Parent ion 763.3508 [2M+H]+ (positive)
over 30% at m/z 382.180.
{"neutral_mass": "381.1722", "formula": "C18H27N3O4S", "instrument": "Bruker timsTOF Pro 2", "collision_energy": "20 eV", "ccs": "275.8"}
